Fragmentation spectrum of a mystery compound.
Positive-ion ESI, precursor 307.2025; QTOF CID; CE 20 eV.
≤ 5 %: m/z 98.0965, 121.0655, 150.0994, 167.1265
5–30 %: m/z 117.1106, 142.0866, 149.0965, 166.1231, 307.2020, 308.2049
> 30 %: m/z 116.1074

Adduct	[M+H]+
Formula	C17H26N2O3
Smiles	COc1cccc(CC(C)NC(=O)N2CCC(C)C2CO)c1
